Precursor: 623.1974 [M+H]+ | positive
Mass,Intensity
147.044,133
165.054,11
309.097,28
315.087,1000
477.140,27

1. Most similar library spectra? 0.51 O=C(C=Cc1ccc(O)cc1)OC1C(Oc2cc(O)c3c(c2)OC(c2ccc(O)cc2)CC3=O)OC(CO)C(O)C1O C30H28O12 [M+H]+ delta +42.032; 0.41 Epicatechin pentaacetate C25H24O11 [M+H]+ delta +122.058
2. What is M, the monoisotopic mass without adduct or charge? 622.1898
3. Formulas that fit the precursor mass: C22H34N6O13S (-0.5 ppm), C29H34O15 (+0.6 ppm), C23H39Cl2F3N6O2S2 (-0.6 ppm), C29H29Cl2FN10O (+2.3 ppm), C20H39ClF4N4O7S2 (+2.6 ppm); 492 CHNOPSFCl formulas within 5 ppm
4. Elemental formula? C29H34O15
5. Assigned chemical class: Flavonoids / Flavonoid glycosides
6. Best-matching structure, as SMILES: COc1ccc(-c2cc(=O)c3c(O)c(OC)c(OC4OC(CO)C(O)C(O)C4OC4OC(C)C(O)C(O)C4O)cc3o2)cc1
7. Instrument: Orbitrap ID-X
8. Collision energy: 20% (normalized)
